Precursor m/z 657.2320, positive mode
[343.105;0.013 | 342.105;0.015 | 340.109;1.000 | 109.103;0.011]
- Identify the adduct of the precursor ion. [2M+Na]+
- From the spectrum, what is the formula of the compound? C16H19N3O2S
- Calc. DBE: 9
- Which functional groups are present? amide; methoxy; benzene ring; piperazine; thiazole
- Proposed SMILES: COCc1ccccc1C(=O)N1CCN(c2nccs2)CC1
- Instrument: Bruker timsTOF Pro 2
- Energy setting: 20/40/60 eV combined
- Collision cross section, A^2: 261.9
